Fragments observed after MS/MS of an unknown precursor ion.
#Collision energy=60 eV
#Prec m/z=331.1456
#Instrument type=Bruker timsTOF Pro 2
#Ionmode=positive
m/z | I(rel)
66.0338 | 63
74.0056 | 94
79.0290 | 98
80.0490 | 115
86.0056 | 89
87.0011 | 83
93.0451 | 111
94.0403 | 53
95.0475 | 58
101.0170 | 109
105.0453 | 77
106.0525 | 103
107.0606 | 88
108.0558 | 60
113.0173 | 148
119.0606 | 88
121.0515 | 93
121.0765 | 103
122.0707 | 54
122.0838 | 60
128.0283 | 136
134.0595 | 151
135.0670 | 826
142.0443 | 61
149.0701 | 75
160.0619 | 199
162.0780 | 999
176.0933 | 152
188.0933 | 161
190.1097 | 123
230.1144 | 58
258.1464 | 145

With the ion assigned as [M+H]+, the free molecule has mass 331.1456 - 1.0073 = 330.1383.
We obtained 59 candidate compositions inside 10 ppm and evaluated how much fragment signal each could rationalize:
C11H19FN8OS -1.0 ppm, 99%
C14H18N8S +2.5 ppm, 100%
C13H22N4O4S +6.5 ppm, 93%
In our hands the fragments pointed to C14H18N8S: +2.5 ppm, RDBE 10.
Main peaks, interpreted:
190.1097 C9H12N5+, loss of C5H7N3S
188.0933 C9H10N5+, loss of C5H9N3S
176.0933 C8H10N5+, loss of C6H9N3S
162.0780 C7H8N5+, loss of C7H11N3S
160.0619 C7H6N5+, loss of C7H13N3S
135.0670 C6H7N4+, loss of C8H12N4S
134.0595 C6H6N4+, loss of C8H13N4S
128.0283 C4H6N3S+, loss of C10H13N5
113.0173 C4H5N2S+, loss of C10H14N6
Substructures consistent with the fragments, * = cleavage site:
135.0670 *c1ccc2nc(C)nn2n1
134.0595 *c1ccc2nc(C)nn2n1
Conclusion: 1-(3-methyl-1,2,4-thiadiazol-5-yl)-4-{2-methyl-[1,2,4]triazolo[1,5-b]pyridazin-6-yl}-1,4-diazepane, C14H18N8S, Cc1nsc(N2CCCN(c3ccc4nc(C)nn4n3)CC2)n1.
